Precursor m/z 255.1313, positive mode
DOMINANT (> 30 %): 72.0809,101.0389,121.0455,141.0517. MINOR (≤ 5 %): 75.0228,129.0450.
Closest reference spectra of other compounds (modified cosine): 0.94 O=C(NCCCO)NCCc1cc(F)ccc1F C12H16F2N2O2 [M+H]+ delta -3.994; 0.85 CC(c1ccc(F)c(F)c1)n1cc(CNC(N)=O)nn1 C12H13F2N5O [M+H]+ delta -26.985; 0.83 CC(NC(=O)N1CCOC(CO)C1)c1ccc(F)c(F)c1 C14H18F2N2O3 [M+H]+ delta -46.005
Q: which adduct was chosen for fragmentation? [M+H-H2O]+
What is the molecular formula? C13H18F2N2O2
Annotate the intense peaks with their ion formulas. 141.0517 C8H7F2+, 101.0389 C8H5+, 72.0809 C4H10N+
Connectivity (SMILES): C(NC(=O)NCCc1cc(F)ccc1F)C(C)(C)O
Instrument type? Bruker timsTOF Pro 2
Collision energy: 40 eV
CCS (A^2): 153.1
